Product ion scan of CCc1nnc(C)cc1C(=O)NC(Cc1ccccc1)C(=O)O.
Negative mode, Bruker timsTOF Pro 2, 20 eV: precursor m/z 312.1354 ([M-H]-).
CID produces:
#MZ;relative abundance (%);assignment
121.077;55;C7H9N2-
164.083;7;C8H10N3O-
176.083;6;C9H10N3O-
177.090;12;
225.140;2;
266.129;4;C16H16N3O-
268.145;100;C16H18N3O-
312.136;44;C17H18N3O3-
CCS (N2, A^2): 186.7
